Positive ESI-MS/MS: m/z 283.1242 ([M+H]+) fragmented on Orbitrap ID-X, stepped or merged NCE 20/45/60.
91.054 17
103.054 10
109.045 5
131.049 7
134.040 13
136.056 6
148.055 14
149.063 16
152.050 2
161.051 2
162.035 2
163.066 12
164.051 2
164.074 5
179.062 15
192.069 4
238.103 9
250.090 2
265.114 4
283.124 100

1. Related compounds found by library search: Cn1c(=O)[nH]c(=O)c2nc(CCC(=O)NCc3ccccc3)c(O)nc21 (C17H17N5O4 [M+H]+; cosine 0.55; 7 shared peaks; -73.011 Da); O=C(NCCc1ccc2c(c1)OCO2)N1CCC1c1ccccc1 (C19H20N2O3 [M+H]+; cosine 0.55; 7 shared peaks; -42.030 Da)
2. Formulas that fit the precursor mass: C17H15FN2O (+0.3 ppm), C9H19FN4O3S (+2.6 ppm), C14H16F2N2O2 (-3.8 ppm), C20H14N2 (+4.3 ppm); 12 CHNOPSFCl formulas within 5 ppm
3. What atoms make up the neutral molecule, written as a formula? C17H15FN2O
4. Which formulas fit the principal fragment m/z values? 238.103 C16H13FN+, 179.062 C9H8FN2O+, 163.066 C9H8FN2+, 149.063 C9H8FN+, 148.055 C9H7FN+, 134.040 C8H5FN+, 103.054 C8H7+, 91.054 C7H7+
5. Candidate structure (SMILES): c1ccccc1CC1N=C(C)c2cc(F)ccc2NC1=O
